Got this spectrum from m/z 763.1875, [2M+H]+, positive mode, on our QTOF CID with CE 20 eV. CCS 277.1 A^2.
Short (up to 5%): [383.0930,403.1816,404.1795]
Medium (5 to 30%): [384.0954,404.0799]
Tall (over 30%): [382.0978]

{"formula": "C18H15N5O3S"}
